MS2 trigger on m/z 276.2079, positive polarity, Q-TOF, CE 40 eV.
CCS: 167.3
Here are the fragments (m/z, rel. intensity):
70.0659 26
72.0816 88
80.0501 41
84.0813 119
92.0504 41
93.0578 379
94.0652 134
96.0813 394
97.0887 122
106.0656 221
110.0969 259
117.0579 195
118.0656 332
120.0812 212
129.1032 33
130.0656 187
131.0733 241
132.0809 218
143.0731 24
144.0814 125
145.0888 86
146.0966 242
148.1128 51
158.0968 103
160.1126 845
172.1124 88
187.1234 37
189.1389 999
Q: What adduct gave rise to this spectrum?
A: [M+H]+
Q: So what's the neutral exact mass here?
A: 275.1998
Q: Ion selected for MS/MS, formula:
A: C16H26N3O+
Q: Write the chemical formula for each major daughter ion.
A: 189.1389 C12H17N2+, 160.1126 C11H14N+, 118.0656 C8H8N+, 96.0813 C6H10N+, 93.0578 C6H7N+
Q: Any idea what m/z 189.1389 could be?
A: C12H17N2+
Q: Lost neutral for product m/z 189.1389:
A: C4H9NO
Q: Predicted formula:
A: C16H25N3O
Q: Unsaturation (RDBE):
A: 6
Q: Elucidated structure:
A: N(CCC)C(=O)CN1CCCC1CCc1ccccn1
